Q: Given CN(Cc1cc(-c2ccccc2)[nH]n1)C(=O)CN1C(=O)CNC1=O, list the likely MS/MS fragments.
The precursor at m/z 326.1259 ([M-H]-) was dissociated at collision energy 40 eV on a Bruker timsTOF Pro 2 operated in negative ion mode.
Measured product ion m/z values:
strong (>30%): 113.036 [C4H5N2O2-]
medium (5-30%): 83.026 [C3H3N2O-] 87.057 [C3H7N2O-] 139.015 [C5H3N2O3-] 142.063 [C5H8N3O2-] 170.058 [C6H8N3O3-] 186.104 [C11H12N3-]
weak (<5%): 111.020 [C4H3N2O2-]
CCS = 177.9
